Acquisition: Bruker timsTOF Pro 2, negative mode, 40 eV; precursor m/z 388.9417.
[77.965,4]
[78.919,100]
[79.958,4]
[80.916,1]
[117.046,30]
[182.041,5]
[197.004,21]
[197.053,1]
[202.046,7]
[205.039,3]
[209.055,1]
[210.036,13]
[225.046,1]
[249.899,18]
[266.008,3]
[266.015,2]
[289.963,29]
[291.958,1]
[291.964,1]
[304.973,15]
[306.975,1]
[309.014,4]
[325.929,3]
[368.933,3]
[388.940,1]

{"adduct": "[M-H]-", "formula": "C13H9BrF2N2O3S", "neutral_losses": "BrH (hydrogen bromide) to 309.014", "smiles": "NC(=O)c1ccccc1NS(=O)(=O)c1c(F)cc(F)cc1Br"}
